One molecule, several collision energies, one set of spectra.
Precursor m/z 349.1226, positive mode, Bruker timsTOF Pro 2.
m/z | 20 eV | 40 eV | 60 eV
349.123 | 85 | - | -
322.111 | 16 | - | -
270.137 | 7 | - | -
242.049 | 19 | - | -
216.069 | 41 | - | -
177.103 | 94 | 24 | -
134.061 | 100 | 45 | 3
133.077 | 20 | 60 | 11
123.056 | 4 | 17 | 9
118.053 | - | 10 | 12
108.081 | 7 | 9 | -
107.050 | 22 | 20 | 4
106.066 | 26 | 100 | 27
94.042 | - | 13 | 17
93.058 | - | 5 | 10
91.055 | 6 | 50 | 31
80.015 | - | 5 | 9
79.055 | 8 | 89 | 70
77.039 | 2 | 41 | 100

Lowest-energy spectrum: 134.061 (C8H8NO+) on top. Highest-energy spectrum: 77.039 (C6H5+) on top.
- Ionization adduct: [M+H]+
- Major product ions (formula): 322.111 C16H20NO4S+; 242.049 C10H12NO4S+; 216.069 C9H14NO3S+; 177.103 C10H13N2O+; 134.061 C8H8NO+; 133.077 C8H9N2+; 123.056 C6H7N2O+; 118.053 C7H6N2+
- Formula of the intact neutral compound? C17H20N2O4S
- Please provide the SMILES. CS(=O)(=O)c1ccc(OCCNC(=O)C2(C#N)CC3(CC3)C2)cc1
